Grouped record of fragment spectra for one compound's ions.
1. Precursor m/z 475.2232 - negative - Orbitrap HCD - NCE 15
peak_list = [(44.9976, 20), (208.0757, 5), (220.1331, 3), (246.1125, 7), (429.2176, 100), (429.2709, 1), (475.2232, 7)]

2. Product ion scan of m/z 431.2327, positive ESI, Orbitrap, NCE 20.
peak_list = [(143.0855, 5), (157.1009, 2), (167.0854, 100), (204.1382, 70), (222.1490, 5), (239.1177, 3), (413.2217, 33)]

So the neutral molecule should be 430.2250 from 475.2232 as [M+HCOO]-, 430.2254 from 431.2327 as [M+H]+.
{"formula": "C27H30N2O3", "fragments": "from the [M+HCOO]- precursor, 429.2176 C27H29N2O3-; 246.1125 C14H16NO3-; 220.1331 C13H18NO2-; 208.0757 C14H10NO-", "smiles": "O=C(NCC(O)(c1ccccc1)C1CCOCC1)NC(c1ccccc1)c1ccccc1"}
